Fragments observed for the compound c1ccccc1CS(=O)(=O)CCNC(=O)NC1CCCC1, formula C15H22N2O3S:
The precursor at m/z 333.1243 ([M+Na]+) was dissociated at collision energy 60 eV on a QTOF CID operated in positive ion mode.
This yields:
MAJOR, 30-100%: 87.055 [C3H7N2O+]
MODERATE, 5-30%: 91.054 [C7H7+] 107.070 158.058
MINOR, 0-5%: 79.022 [C2H7OS+] 92.047 [C4H7NNa+] 104.052 106.061 [C5H9NNa+] 144.074 155.061 155.119 [C8H15N2O+]
CCS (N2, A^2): 182.1
